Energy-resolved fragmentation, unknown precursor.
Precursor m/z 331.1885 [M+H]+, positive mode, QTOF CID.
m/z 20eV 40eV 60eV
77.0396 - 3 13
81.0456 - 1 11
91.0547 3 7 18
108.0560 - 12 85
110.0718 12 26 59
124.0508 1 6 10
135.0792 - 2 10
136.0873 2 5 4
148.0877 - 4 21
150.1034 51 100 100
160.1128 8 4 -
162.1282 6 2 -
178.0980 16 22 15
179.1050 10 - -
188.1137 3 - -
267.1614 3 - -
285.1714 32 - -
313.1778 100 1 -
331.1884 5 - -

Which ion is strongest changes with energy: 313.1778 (C16H21N6O+) at the low end, 150.1034 (C8H12N3+) at the high end.
FRAGMENTS	313.1778 C16H21N6O+; 178.0980 C9H12N3O+; 150.1034 C8H12N3+; 148.0877 C8H10N3+; 124.0508 C5H6N3O+; 110.0718 C5H8N3+; 108.0560 C5H6N3+; 81.0456 C4H5N2+
FORMULA	C16H22N6O2
SMILES	Cn1ccc(N2CCCC(n3cc(CC(O)C4CC4)nn3)C2=O)n1
